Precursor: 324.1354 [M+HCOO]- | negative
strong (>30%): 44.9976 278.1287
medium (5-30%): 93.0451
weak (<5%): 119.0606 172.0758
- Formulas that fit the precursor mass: C17H17N3O (+0.1 ppm), C9H18F5N3O (+0.7 ppm), C9H19ClFN7 (-0.9 ppm), C7H15F2N9O (+1.6 ppm); 7 CHNOPSFCl formulas within 5 ppm
- Elemental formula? C17H17N3O
- Major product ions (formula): 278.1287 C17H16N3O-
- Compound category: N-alkylindoles
- Enter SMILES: c12[nH]cnc1CCC(C(=O)c1cn(C)c3ccccc13)C2
- Library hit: Ramosetron
- MS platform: Orbitrap ID-X
- CE: merged NCE 15/20/60
